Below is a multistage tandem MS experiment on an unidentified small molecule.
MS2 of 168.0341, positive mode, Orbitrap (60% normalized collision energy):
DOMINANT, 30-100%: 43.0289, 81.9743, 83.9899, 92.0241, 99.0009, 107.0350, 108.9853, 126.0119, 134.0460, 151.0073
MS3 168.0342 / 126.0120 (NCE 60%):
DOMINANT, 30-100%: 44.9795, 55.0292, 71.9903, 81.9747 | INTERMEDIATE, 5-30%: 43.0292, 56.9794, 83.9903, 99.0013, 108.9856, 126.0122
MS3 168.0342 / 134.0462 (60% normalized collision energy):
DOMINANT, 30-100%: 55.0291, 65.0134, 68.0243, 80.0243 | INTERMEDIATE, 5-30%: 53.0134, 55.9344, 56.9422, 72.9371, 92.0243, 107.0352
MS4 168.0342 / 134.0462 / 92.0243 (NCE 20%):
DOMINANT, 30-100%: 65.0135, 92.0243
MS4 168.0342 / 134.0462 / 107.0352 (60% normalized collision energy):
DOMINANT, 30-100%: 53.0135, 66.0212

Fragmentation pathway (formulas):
C5H6N5S+, minus CH2N2 gives C4H4N3S+
C5H6N5S+, minus H2S gives C5H4N5+, minus CH2N2 gives C4H2N3+
C5H6N5S+, minus H2S gives C5H4N5+, minus CHN gives C4H3N4+
Adduct: [M+H]+
Formula: C5H5N5S
Smiles: Nc1nc(S)c2[nH]cnc2n1
Name: 6-Thioguanine
Reported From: Paris polyphylla
